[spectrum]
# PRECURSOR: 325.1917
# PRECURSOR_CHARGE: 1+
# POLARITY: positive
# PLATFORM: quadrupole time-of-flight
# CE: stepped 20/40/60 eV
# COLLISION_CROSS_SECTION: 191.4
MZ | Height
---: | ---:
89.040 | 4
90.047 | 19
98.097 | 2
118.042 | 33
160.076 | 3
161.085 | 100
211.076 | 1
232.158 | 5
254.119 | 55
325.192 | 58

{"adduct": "[M+H]+", "neutral_mass": "324.1838", "precursor_ion": "C20H25N2O2+", "neutral_losses": "C4H9N (pyrrolidine) to 254.119", "formula": "C20H24N2O2", "rdbe": "10", "groups": "amide; tertiary amine; benzene ring; pyrrolidine", "smiles": "O=C(NCCN1CCCC1)c1ccc(COc2ccccc2)cc1"}
